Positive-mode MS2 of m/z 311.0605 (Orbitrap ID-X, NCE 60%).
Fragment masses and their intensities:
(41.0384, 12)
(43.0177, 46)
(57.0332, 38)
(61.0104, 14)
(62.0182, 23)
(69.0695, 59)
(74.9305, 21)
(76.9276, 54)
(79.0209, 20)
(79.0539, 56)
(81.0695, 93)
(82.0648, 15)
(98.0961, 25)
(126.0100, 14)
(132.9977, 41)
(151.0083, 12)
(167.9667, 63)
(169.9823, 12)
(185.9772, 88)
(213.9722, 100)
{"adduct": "[M+H]+", "formula": "C14H15ClN2O2S", "smiles": "O=C(c1nc2cc(Cl)ccc2s1)N1CCC(CO)CC1"}
